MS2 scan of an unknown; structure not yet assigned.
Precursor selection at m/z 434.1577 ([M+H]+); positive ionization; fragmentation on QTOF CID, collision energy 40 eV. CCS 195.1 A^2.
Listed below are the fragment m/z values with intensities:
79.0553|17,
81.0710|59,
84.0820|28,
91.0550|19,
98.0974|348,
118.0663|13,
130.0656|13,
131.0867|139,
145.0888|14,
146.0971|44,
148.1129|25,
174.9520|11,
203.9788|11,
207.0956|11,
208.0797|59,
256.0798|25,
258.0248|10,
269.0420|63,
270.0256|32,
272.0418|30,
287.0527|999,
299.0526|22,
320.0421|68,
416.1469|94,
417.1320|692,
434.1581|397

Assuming [M+H]+, what neutral mass results? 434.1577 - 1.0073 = 433.1504 Da.
Taking C21H27N3O3S2 from the 184 candidates at 10 ppm (+2.4 ppm error, RDBE 10).
How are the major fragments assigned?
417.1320 C21H25N2O3S2+, loss of ammonia (H3N)
416.1469 C21H26N3O2S2+, loss of water (H2O)
320.0421 C15H14NO3S2+, loss of C6H14N2
208.0797 C11H14NOS+, loss of C10H14N2O2S
131.0867 C10H11+, loss of C11H17N3O3S2
98.0974 C6H12N+, loss of C15H16N2O3S2
81.0710 C6H9+, loss of C15H19N3O3S2
The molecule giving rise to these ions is CC1c2ccccc2CCN1S(=O)(=O)c1ccsc1C(=O)NCC1CCCCN1 (C21H27N3O3S2).
